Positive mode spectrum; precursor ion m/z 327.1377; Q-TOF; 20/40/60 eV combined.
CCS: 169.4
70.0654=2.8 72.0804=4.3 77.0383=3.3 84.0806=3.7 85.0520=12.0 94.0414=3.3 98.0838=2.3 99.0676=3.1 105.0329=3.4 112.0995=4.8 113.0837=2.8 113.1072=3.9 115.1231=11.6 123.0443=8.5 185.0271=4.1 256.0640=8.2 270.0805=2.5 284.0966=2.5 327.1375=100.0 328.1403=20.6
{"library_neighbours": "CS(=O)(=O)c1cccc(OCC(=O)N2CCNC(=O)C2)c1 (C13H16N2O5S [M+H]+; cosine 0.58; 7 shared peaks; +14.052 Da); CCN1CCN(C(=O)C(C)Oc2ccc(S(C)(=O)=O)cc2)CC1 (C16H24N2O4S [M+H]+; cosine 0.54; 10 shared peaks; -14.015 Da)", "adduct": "[M+H]+", "neutral_mass": "326.1300", "formula": "C15H22N2O4S", "fragments": "256.0640 C11H14NO4S+, 185.0271 C8H9O3S+, 123.0443 C7H7O2+, 115.1231 C6H15N2+, 113.1072 C6H13N2+, 112.0995 C6H12N2+, 85.0520 C4H7NO+, 72.0804 C4H10N+", "diagnostic_ions": "77.0383 = phenyl", "smiles": "c1ccc(OCC(=O)N2CCN(C)CC2C)cc1S(C)(=O)=O"}
